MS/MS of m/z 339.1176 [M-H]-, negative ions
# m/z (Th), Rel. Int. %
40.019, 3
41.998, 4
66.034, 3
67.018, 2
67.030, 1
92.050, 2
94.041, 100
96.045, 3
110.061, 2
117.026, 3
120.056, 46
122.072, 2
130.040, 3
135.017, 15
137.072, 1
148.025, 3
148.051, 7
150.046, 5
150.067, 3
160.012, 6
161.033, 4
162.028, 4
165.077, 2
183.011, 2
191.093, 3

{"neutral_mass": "340.1259", "formula": "C14H15F3N6O", "fragments": "135.017 C4H2F3N2-; 120.056 C6H6N3-; 94.041 C4H4N3-", "rdbe": "9", "groups": "amide; imidazole; trifluoromethyl", "smiles": "O=C(C1CCc2n[nH]nc2C1)N1CCn2c(cnc2C(F)(F)F)C1", "instrument": "Orbitrap ID-X", "collision_energy": "60% (normalized)"}
